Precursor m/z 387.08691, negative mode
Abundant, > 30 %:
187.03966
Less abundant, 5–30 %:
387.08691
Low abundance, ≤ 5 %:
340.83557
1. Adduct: [M-H]-
2. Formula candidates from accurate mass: C18H23Cl2FN2S (-0.3 ppm), C23H16O6 (-1.3 ppm), C18H19F3O4S (-3.7 ppm), C13H25O9PS (-3.9 ppm); 90 CHNOPSFCl formulas within 5 ppm
3. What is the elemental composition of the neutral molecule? C23H16O6
4. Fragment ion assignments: 187.03966 C11H7O3-
5. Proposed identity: Pamoic acid
6. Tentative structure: C(=O)(O)c1cc2ccccc2c(Cc2c(O)c(C(=O)O)cc3ccccc23)c1O
7. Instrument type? Orbitrap ID-X
8. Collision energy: NCE 15%
